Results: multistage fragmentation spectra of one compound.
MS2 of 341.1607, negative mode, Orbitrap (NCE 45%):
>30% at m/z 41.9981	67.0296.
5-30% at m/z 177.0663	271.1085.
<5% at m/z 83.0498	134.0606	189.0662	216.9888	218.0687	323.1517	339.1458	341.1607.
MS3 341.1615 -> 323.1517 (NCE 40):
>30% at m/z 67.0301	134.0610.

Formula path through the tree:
C18H21N4O3- -(H2O)-> C18H19N4O2-
Question: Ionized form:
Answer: [M-H]-
Question: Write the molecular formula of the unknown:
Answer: C18H22N4O3
Question: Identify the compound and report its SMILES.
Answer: O=C(NC1CC(Cn2cccn2)CC1O)c1cnc2c(c1)CCCO2
